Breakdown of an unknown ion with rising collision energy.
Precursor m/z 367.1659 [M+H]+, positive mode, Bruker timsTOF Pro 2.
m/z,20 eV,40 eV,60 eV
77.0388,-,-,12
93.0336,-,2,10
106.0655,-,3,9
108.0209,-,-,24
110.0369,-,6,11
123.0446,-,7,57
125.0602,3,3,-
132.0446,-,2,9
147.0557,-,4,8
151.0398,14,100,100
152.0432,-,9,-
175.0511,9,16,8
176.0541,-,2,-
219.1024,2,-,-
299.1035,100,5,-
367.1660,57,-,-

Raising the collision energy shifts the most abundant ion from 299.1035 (C16H15N2O4+) to 151.0398 (C8H7O3+).
{"formula": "C21H22N2O4", "smiles": "COc1cc(C(=O)Nc2ccc3c(c2)C(=O)NC3)ccc1OC1CCCC1"}
